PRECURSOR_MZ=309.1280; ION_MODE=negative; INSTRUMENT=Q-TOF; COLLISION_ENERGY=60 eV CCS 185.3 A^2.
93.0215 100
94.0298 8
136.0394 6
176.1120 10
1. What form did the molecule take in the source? [M-H]-
2. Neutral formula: C15H22N2O3S
3. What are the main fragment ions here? 136.0394 C7H6NO2-; 94.0298 C5H4NO-; 93.0215 C5H3NO-
4. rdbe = 6
5. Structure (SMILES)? CS(=O)CCNC(=O)c1ccnc(OC2CCCCC2)c1
